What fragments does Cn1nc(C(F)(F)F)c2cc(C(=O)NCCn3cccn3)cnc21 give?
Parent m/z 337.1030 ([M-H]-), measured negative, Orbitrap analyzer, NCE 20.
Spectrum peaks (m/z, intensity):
67.030:88 = C3H3N2-,
136.052:5 = C6H6N3O-,
200.044:18 = C8H5F3N3-,
218.055:9,
269.066:4 = C11H8F3N4O-,
337.103:100 = C14H12F3N6O-
